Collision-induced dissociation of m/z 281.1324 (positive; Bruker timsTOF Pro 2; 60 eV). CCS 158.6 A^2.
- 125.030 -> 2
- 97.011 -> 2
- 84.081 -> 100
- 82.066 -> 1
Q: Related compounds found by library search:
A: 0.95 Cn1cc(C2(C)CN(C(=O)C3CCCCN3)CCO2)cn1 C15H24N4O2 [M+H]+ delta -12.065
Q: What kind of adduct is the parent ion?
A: [M+H]+
Q: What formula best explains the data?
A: C14H20N2O2S
Q: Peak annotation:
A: 84.081 C5H10N+
Q: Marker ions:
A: 84.081 = tetrahydropyridinium (piperidine type)
Q: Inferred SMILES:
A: O=C(C1CCCCN1)N1CCOC(c2cccs2)C1
